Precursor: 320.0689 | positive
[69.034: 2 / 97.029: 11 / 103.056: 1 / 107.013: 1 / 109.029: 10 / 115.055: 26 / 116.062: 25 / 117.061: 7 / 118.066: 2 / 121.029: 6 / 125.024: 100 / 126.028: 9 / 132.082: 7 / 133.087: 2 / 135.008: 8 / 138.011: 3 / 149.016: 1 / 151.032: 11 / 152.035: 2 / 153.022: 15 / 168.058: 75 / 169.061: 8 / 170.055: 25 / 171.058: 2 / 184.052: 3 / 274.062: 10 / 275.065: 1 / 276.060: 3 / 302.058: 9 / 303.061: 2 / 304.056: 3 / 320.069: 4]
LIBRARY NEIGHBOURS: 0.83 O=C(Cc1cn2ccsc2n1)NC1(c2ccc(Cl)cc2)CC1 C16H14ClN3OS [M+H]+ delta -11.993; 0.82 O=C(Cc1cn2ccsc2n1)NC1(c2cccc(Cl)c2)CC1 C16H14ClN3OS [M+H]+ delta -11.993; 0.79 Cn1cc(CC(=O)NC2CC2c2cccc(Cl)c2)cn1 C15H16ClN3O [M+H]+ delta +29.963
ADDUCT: [M+H]+
CANDIDATE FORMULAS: C16H14ClNO4 (+1.5 ppm), C15H14NO5P (+2.1 ppm), C10H20F2NO2PS2 (-7.8 ppm); 75 CHNOPSFCl formulas within 10 ppm
FORMULA: C16H14ClNO4
FRAGMENTS: 274.062 C15H13ClNO2+, 168.058 C9H11ClN+, 151.032 C9H8Cl+, 125.024 C6H5O3+, 116.062 C9H8+, 115.055 C9H7+, 109.029 C6H5O2+, 97.029 C5H5O2+
RDBE: 10
GROUPS: carboxylic acid; amide; benzene ring; furan; aryl chloride
SMILES: O=C(O)Cc1occc1C(=O)NC1(c2ccccc2Cl)CC1
NAME: 2-(3-{[1-(2-chlorophenyl)cyclopropyl]carbamoyl}furan-2-yl)acetic acid
INSTRUMENT: Bruker timsTOF Pro 2
COLLISION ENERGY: stepped 20/40/60 eV
CCS: 169.7
